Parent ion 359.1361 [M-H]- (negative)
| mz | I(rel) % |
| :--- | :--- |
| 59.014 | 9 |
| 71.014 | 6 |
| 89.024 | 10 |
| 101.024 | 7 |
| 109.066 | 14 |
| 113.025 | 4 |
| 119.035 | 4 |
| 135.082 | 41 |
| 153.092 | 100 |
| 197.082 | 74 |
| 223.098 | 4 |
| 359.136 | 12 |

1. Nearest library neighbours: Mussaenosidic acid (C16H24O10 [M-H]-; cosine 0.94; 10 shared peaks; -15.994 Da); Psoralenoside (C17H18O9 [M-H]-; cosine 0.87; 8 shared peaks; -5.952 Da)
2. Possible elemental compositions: C17H28O4S2 (+1.3 ppm), C18H24N4S2 (-2.4 ppm), C11H26Cl2N6O3 (-2.7 ppm), C16H24O9 (+3.7 ppm), C14H26F2O6S (+4.3 ppm); 41 CHNOPSFCl formulas within 5 ppm
3. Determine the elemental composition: C16H24O9
4. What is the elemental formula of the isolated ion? C16H23O9-
5. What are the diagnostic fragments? 113.025 = hexuronic-acid or hexose ring fragment, 59.014 = acetate or sugar cross-ring ion
6. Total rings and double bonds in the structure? 5
7. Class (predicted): Prenol lipids / Terpene glycosides
8. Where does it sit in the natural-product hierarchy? Terpenoids; Monoterpenoids
9. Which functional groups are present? carboxylic acid, alcohol, glycoside
10. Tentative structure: C1(C)CCC2C(C(=O)O)=COC(OC3OC(CO)C(O)C(O)C3O)C12
11. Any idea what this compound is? 8-Epideoxyloganic acid
12. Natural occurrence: Argylia radiata, Nepeta cataria, Pedicularis verticillata, Pedicularis kansuensis and 4 more
13. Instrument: Orbitrap ID-X
14. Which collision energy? 30% (normalized)
